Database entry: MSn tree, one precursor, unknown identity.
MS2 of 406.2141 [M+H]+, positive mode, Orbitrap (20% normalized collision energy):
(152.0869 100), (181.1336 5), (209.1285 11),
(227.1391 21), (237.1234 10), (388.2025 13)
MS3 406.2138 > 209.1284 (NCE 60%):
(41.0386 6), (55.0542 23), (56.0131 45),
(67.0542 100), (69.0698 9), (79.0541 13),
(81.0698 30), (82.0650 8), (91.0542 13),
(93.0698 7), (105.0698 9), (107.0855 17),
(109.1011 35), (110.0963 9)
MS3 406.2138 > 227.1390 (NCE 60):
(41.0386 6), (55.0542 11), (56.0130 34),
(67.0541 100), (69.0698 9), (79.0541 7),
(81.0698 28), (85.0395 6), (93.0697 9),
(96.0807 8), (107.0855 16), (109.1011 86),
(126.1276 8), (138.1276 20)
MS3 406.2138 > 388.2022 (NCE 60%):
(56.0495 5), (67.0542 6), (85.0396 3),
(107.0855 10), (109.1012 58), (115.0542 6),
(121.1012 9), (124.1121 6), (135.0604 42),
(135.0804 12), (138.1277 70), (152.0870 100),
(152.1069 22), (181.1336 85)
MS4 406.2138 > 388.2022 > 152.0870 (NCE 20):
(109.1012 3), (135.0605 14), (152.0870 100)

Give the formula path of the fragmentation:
C21H29FN3O4+ -(C10H12FNO2)-> C11H17N2O2+
C21H29FN3O4+ -(H2O)-> C21H27FN3O3+ -(C12H16N2O3)-> C9H11FN+
Candidate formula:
C21H28FN3O4
SMILES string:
CC1CC(C)CC2(C1)NC(=O)N(CC(=O)NC(C)C(O)c1ccc(F)cc1)C2=O
